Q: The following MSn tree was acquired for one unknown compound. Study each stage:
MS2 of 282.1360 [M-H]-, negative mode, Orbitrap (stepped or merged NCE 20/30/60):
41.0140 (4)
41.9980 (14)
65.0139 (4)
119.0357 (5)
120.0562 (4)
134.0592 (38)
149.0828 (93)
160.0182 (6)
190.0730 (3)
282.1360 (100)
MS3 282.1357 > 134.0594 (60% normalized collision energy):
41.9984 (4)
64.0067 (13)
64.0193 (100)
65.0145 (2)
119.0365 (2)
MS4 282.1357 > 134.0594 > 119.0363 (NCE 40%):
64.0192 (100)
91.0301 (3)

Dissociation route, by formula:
C15H16N5O- -(C9H10NO)-> C6H6N4- -(CH3)-> C5H3N4-
- Formula: C15H17N5O
- Report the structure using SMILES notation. CCc1nn(C)c2n[nH]c(NC(=O)c3ccc(C)cc3)c12
